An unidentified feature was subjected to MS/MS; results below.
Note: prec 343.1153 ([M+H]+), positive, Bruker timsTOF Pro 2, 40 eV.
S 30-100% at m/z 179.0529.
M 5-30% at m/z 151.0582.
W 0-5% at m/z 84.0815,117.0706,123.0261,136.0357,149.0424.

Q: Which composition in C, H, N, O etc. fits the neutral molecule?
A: C15H22N2O3S2
Q: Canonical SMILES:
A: CC1CCc2c(C(=O)N3CCC(S(N)(=O)=O)CC3)csc2C1
Q: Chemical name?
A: 1-(6-methyl-4,5,6,7-tetrahydro-1-benzothiophene-3-carbonyl)piperidine-4-sulfonamide
